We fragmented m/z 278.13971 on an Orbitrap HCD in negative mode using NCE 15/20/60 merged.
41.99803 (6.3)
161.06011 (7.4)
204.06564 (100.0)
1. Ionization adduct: [M-H]-
2. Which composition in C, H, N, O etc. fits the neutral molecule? C15H21NO4
3. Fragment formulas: 204.06564 C11H10NO3-, 161.06011 C10H9O2-, 41.99803 CNO-
4. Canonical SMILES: CC(c1ccccc1)C(NC(=O)OC(C)(C)C)C(=O)O
